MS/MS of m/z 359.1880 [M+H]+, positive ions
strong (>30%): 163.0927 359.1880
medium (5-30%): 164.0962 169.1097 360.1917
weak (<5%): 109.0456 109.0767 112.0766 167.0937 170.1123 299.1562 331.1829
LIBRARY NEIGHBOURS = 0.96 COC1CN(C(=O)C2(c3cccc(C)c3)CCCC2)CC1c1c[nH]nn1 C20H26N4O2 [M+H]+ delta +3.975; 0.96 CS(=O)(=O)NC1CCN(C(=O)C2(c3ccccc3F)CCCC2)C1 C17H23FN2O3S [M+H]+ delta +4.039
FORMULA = C19H23FN4O2
DIAGNOSTIC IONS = 109.0456 = fluorobenzyl
SMILES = COC1CN(C(=O)C2(c3cccc(F)c3)CCCC2)CC1c1c[nH]nn1
INSTRUMENT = Bruker timsTOF Pro 2
COLLISION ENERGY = 20 eV
CCS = 180.5
